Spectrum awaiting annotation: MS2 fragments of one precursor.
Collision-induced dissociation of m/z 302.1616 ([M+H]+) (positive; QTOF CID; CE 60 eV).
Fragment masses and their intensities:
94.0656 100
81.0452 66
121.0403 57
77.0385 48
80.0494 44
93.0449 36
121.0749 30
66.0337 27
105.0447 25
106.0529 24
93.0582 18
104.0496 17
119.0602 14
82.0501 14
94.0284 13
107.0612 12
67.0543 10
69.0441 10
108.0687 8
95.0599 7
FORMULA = C15H19N5O2
GROUPS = amide; pyrazole; pyrimidine
SMILES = Cc1ncncc1C(=O)NCC1CCCOC1c1cn[nH]c1
